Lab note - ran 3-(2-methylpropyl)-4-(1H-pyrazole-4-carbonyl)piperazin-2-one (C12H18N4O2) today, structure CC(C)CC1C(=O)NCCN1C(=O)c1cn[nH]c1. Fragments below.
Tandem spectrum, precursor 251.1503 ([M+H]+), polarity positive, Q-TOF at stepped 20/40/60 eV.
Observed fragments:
above 30% of base peak: 95.024 [C4H3N2O+] / 138.067 [C6H8N3O+]
5-30%: 223.156 [C11H19N4O+]
below 5%: 129.139 [C7H17N2+]
